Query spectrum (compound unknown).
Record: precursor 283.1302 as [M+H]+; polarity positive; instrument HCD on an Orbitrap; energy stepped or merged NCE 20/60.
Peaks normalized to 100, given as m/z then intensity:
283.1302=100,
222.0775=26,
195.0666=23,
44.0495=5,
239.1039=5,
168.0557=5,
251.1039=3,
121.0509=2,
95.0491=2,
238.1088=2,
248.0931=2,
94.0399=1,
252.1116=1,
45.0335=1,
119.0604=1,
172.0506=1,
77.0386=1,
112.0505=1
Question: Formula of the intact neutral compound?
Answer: C14H14N6O
Question: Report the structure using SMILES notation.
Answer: OCCNc1nc(Nc2ccccc2)nc2nccnc12
